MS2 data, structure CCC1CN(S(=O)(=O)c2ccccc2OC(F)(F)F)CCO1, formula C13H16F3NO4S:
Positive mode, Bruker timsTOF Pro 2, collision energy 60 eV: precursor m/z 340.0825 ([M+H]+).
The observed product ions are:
95.030 (999), 84.081 (320, C5H10N+), 75.023 (307, C6H3+), 92.026 (214, C6H4O+), 83.029 (197), 111.023 (152), 100.076 (84, C5H10NO+)
